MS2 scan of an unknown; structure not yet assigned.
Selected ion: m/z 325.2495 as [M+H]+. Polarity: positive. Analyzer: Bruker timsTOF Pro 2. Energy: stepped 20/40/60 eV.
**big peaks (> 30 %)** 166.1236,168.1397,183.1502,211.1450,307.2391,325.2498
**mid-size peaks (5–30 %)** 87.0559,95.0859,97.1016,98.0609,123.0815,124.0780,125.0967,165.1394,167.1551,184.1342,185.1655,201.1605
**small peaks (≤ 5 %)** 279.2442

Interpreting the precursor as [M+H]+ gives M = 325.2495 - 1.0073, i.e. 324.2422 Da.
Within 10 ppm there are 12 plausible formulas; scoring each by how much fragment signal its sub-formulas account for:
C11H32N8OS +0.8 ppm, 42%
C18H32N2O3 +2.9 ppm, 99%
C13H33ClN6O +5.5 ppm, 26%
C12H33N6O2P +6.1 ppm, 33%
C11H29FN8O2 +7.6 ppm, 34%
m/z 279.2442: C17H31N2O+ (C18H32N2O3); unassigned (C11H32N8OS).
With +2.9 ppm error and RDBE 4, C18H32N2O3 fits the fragments better than the alternatives.
Identify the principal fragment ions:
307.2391 C18H31N2O2+, loss of water (H2O)
211.1450 C11H19N2O2+, loss of C7H14O
183.1502 C10H19N2O+, loss of C8H14O2
168.1397 C10H18NO+, loss of C8H15NO2
166.1236 C10H16NO+, loss of C8H17NO2
Fragment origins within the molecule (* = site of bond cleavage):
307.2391 *C1(C(=O)NCCNC(=O)CC2CCCCC2)CCC(C)CC1
211.1450 *C(=O)NCCNC(=O)CC1CCCCC1
183.1502 *NCCNC(=O)CC1CCCCC1
168.1397 *CCNC(=O)CC1CCCCC1
Output: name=2-cyclohexyl-N-{2-[(1-hydroxy-4-methylcyclohexyl)formamido]ethyl}acetamide; formula=C18H32N2O3; smiles=CC1CCC(O)(C(=O)NCCNC(=O)CC2CCCCC2)CC1
